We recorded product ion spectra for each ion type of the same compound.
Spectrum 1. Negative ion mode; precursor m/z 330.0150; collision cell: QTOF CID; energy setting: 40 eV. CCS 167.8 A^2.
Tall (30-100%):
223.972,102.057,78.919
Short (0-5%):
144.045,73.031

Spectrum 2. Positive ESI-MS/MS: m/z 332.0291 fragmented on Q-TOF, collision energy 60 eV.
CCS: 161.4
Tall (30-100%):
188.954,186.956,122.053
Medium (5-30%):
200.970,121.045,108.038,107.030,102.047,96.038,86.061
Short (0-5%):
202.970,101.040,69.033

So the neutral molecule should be 331.0223 from 330.0150 as [M-H]-; 331.0218 from 332.0291 as [M+H]+.
Formula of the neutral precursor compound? C13H15BrFNO3
Fragment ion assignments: from the [M+H]+ precursor, 186.956 C7H5BrF+, 122.053 C8H7F+, 121.045 C8H6F+, 108.038 C7H5F+, 86.061 C4H8NO+
Structure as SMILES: CC(CNC(=O)CCc1ccc(Br)cc1F)C(=O)O
